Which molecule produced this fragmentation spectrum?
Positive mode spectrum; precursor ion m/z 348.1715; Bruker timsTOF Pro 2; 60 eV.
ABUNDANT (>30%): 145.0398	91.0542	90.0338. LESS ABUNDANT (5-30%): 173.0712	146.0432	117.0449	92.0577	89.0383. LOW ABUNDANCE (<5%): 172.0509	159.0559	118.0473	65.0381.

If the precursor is [M+H]+, then M = 348.1715 - 1.0073 = 347.1642 Da.
Mass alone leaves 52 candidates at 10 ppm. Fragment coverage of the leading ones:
C18H22FN3O3 -0.9 ppm, 93%
C21H21N3O2 +2.4 ppm, 92%
C14H18FN9O +6.9 ppm, 94%
Fragment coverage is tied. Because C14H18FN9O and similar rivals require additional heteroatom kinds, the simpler C21H21N3O2 is chosen (+2.4 ppm; RDBE 13).
Peak-by-peak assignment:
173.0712 C10H9N2O+, loss of C11H13NO
145.0398 C8H5N2O+, loss of C13H17NO
117.0449 C7H5N2+, loss of C14H17NO2
91.0542 C7H7+, loss of C14H15N3O2; benzyl/tropylium
89.0383 C7H5+, loss of C14H17N3O2
These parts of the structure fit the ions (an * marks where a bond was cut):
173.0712 *c1nn(CC)c2ccccc2c1=O
145.0398 *c1nn(*)c2ccccc2c1=O
91.0542 *Cc1ccccc1
89.0383 *Cc1ccccc1
Solution: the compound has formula C21H21N3O2 and SMILES CCn1nc(C(=O)N(Cc2ccccc2)C2CC2)c(=O)c2ccccc21.
Some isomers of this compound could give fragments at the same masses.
